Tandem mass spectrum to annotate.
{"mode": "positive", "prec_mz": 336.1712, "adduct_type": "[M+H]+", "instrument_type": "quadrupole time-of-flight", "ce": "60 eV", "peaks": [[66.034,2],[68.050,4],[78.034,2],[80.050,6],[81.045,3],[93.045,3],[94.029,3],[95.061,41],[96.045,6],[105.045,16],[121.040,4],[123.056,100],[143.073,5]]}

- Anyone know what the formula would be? C20H21N3O2
- Output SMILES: CCCN(C(=O)Cn1nc(C)ccc1=O)c1cccc2ccccc12
- Name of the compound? 2-(3-methyl-6-oxo-1,6-dihydropyridazin-1-yl)-N-(naphthalen-1-yl)-N-propylacetamide
